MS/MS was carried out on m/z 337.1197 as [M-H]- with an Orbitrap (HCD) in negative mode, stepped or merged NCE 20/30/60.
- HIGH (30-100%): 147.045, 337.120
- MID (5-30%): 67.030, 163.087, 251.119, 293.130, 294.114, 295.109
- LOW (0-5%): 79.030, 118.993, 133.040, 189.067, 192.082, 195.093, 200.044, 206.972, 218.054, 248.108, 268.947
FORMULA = C19H18N2O4
GROUPS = lactone; amide; benzene ring
SMILES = c1ccc2c(c1)C(=O)OC2CC(=O)Nc1ccc(NC(=O)CC)cc1
